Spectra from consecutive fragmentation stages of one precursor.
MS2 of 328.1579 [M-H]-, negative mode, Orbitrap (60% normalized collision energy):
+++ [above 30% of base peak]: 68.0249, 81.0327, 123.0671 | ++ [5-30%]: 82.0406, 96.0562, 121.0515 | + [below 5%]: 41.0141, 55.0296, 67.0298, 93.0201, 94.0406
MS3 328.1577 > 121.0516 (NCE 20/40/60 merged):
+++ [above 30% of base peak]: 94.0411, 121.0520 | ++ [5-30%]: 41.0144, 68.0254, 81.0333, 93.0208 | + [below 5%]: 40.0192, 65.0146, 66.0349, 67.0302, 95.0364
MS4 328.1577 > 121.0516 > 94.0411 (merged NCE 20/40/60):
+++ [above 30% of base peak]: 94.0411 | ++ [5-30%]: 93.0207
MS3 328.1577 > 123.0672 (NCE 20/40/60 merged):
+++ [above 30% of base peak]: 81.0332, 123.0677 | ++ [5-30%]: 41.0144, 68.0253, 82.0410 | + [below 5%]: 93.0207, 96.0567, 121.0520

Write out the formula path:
C17H19FN5O- -(C12H14FNO)-> C5H5N4- -(CHN)-> C4H4N3-
C17H19FN5O- -(C12H12FNO)-> C5H7N4-
Q: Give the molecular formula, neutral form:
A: C17H20FN5O
Q: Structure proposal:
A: O=C(NCC1(Cc2ccc(F)cc2)CC1)N1CCn2ncnc2C1
